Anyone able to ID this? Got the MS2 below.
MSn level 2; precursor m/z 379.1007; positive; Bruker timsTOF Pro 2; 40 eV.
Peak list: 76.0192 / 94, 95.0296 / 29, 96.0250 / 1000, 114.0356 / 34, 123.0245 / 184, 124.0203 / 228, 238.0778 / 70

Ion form [M+H]+; neutral M computed as 379.1007 - 1.0073 = 378.0934.
161 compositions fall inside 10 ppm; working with C20H12F2N4O2 (+1.6 ppm; RDBE 16).
Given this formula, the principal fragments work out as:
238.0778 C14H9FN3+, loss of C6H4FNO2
123.0245 C7H4FO+, loss of C13H9FN4O
Possible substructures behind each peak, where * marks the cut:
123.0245 *C(=O)c1ccccc1F
Structure: O=C(Nc1cccc(-c2noc(-c3ncccc3F)n2)c1)c1ccccc1F (C20H12F2N4O2).
